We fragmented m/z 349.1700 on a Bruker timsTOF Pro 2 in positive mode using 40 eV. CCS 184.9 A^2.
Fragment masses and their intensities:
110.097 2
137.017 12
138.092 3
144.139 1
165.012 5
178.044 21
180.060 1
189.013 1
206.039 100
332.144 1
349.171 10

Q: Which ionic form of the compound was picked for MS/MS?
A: [M+H]+
Q: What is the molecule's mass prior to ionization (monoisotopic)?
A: 348.1620
Q: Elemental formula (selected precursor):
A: C17H25N4O2S+
Q: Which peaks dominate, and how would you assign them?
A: 206.039 C9H8N3OS+, 178.044 C8H8N3S+
Q: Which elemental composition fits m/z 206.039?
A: C9H8N3OS+
Q: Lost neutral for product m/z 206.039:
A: C8H17NO
Q: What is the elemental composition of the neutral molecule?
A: C17H24N4O2S
Q: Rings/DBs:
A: 8
Q: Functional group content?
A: amide; methoxy; aniline nitrogen; thiophene; pyrimidine
Q: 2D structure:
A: COCC1CCCCN(C(=O)c2sc3nc(C)nc(N)c3c2C)C1
Q: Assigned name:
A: 6-[3-(methoxymethyl)azepane-1-carbonyl]-2,5-dimethylthieno[2,3-d]pyrimidin-4-amine
